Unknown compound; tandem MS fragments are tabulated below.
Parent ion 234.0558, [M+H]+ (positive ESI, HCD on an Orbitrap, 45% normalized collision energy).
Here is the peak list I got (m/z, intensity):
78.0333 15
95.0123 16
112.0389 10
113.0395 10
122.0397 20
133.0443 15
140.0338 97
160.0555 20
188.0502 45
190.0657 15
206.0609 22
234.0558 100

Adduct [M+H]+ -> M = 234.0558 - 1.0073 = 233.0485 Da
9 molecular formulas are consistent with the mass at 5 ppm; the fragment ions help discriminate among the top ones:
C10H10F3NS -0.3 ppm, 52%
C12H8FNO3 -1.3 ppm, 100%
C6H9FN5O2P +3.2 ppm, 37%
Flag: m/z 188.0502 has no C10H10F3NS-derived formula; C12H8FNO3 gives C11H7FNO+.
On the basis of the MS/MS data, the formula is C12H8FNO3 (-1.3 ppm; 9 rings and double bonds).
Explaining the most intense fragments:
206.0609 C11H9FNO2+, loss of carbon monoxide (CO)
188.0502 C11H7FNO+, loss of formic acid (or H2O + CO) (CH2O2)
160.0555 C10H7FN+, loss of C2H2O3
140.0338 C6H6NO3+, loss of C6H3F
78.0333 C5H4N+, loss of C7H5FO3
Fragment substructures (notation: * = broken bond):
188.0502 *c1ccc(=O)n(-c2ccc(F)cc2)c1
140.0338 *n1cc(C(=O)O)ccc1=O
The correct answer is 1-(4-fluorophenyl)-6-oxo-1,6-dihydropyridine-3-carboxylic acid, C12H8FNO3, SMILES O=C(O)c1ccc(=O)n(-c2ccc(F)cc2)c1.
